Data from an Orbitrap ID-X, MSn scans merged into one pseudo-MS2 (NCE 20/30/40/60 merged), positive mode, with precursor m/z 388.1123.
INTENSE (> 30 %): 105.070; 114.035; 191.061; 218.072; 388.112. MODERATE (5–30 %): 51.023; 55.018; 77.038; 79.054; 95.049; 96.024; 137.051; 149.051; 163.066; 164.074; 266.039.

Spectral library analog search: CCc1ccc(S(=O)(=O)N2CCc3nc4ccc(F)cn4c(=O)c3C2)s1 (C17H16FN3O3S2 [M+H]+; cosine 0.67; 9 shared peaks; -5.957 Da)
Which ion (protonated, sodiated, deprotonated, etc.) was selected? [M+H]+
Candidate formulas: C19H18FN3O3S (-0.7 ppm), C22H17N3O2S (+2.3 ppm), C11H17ClF3N7O3 (+4.3 ppm); 72 CHNOPSFCl formulas within 5 ppm
Empirical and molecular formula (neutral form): C19H18FN3O3S
Calculated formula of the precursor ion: C19H19FN3O3S+
Assign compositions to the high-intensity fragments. 266.039 C11H9FN3O2S+; 218.072 C11H9FN3O+; 191.061 C10H8FN2O+; 149.051 C8H6FN2+; 105.070 C8H9+
Notes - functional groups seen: sulfonamide; benzene ring; pyridine; pyrimidine; aryl fluoride
What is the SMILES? Cc1cccc(CS(=O)(=O)N2CCc3nc4ccc(F)cn4c(=O)c3C2)c1
